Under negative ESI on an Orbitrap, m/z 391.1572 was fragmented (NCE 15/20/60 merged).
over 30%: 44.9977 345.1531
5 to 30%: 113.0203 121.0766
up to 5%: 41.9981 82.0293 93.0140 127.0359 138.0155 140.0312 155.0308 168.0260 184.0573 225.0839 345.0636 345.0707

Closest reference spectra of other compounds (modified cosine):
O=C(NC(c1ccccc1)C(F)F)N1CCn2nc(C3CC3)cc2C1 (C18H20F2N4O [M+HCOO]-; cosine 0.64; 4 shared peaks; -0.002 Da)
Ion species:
[M+HCOO]-
Molecule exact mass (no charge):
346.1605
State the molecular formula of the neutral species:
C18H20F2N4O
Major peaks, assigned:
345.1531 C18H19F2N4O-, 225.0839 C11H11F2N2O-, 121.0766 C7H9N2-, 113.0203 C6H3F2-
Any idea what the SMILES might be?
O=C(CN1CCn2nc(C3CC3)cc2C1)NCc1cc(F)cc(F)c1
